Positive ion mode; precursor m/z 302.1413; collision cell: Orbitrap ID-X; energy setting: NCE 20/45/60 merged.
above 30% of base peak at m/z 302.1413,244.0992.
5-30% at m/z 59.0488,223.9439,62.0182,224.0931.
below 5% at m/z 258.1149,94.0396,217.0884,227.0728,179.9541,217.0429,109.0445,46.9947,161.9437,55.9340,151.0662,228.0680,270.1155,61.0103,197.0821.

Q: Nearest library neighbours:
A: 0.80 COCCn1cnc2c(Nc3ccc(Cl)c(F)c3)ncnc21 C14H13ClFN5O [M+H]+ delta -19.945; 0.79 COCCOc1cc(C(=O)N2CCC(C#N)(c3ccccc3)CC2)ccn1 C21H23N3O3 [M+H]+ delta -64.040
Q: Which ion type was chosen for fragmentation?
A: [M+H]+
Q: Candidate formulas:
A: C15H16FN5O (+0.4 ppm), C7H18ClF2N9 (-0.5 ppm), C8H24N5O3PS (+0.9 ppm), C11H21F2NO6 (+1.1 ppm); 13 CHNOPSFCl formulas within 5 ppm
Q: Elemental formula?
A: C15H16FN5O
Q: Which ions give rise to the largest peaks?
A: 258.1149 C13H13FN5+; 244.0992 C12H11FN5+; 224.0931 C12H10N5+; 59.0488 C3H7O+
Q: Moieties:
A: methoxy, aniline nitrogen, benzene ring, imidazole, pyrimidine, aryl fluoride
Q: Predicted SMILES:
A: COCCn1cnc2c(Nc3cc(F)ccc3C)ncnc21
